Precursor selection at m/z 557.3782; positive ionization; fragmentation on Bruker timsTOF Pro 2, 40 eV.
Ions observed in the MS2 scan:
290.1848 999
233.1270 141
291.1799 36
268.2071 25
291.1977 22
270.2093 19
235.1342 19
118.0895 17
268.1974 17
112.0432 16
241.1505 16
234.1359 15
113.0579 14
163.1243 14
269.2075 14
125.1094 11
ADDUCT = [2M+Na]+
FORMULA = C14H25N3O2
FRAGMENTS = 290.1848 C14H25N3NaO2+; 233.1270 C11H18N2NaO2+
RDBE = 4
SMILES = CCN1CCC1C(=O)N(C)C1CCCN(C(C)=O)C1
